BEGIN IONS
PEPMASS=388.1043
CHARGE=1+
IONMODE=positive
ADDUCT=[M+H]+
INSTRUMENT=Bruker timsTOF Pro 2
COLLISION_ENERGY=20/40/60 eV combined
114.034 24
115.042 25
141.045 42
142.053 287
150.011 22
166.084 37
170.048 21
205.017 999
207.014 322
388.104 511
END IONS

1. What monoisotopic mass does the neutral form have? 387.0961
2. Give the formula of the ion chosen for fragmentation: C17H18ClF3N3O2+
3. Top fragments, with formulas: 205.017 C10H6ClN2O+, 166.084 C7H11F3N+
4. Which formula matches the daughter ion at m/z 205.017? C10H6ClN2O+
5. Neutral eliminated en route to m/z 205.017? C7H12F3NO
6. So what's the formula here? C17H17ClF3N3O2
7. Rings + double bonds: 9
8. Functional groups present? amide, alcohol, benzene ring, pyrazole, trifluoromethyl, aryl chloride
9. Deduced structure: FC(F)(F)C1(O)CCCN(C(=O)c2ccn(-c3ccccc3Cl)n2)CC1
